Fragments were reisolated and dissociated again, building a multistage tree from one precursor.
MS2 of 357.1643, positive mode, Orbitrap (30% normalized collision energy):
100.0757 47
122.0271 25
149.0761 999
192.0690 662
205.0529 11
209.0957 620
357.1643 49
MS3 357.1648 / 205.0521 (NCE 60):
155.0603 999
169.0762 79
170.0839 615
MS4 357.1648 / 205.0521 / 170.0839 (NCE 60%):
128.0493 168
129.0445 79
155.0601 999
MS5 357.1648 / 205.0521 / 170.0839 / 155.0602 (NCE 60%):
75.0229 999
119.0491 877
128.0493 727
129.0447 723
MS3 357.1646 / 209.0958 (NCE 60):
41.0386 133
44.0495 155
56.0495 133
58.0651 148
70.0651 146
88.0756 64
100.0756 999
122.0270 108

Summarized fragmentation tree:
C17H26FN2O3S+, minus C10H9F gives C7H17N2O3S+
Precursor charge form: [M+H]+. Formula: C17H25FN2O3S. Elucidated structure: O=S(=O)(CCCN1CCOCC1)NC1CCCc2ccc(F)cc21.
